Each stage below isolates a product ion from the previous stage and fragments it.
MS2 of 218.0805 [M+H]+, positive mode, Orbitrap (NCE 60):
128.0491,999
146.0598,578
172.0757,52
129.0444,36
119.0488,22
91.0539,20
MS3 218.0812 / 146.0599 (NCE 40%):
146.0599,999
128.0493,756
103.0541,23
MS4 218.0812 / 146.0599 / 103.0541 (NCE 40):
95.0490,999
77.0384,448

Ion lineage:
C12H12NO3+, minus C3H4O2 gives C9H8NO+, minus CHNO gives C8H7+
formula	C12H11NO3
smiles	CC(C(=O)O)n1ccc2ccccc2c1=O
